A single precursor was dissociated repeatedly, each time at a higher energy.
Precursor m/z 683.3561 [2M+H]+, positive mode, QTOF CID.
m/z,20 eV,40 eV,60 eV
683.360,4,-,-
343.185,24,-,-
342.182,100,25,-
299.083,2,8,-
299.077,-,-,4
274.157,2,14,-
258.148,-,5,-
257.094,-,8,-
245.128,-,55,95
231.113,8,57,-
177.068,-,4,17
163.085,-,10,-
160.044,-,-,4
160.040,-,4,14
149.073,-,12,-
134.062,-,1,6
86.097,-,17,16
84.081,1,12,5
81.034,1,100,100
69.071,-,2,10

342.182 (C19H24N3O3+) dominates at low energy and 81.034 (C5H5O+) at high energy.
Q: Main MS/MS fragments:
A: 342.182 C19H24N3O3+, 274.157 C15H20N3O2+, 245.128 C14H17N2O2+, 231.113 C13H15N2O2+, 163.085 C9H11N2O+, 160.040 C9H6NO2+, 149.073 C8H9N2O+, 86.097 C5H12N+
Q: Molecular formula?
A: C19H23N3O3
Q: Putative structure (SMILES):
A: CC1CC(NC(=O)NCc2cccc(C(=O)NCc3ccco3)c2)C1
